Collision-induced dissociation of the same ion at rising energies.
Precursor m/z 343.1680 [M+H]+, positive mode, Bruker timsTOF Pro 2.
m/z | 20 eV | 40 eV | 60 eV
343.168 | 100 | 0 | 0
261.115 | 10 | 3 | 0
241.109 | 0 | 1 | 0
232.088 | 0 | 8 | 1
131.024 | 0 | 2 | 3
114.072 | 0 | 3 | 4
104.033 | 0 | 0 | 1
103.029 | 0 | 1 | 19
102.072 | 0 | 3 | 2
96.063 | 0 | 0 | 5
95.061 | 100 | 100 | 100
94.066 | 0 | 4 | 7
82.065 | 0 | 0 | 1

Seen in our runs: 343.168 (C17H20FN6O+) tops the low-energy scan, 95.061 (C5H7N2+) tops the high-energy scan.
Which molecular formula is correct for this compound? C17H19FN6O
Proposed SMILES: Cn1ccnc1CN1CC(F)CC1CNC(=O)c1ccc(C#N)cn1
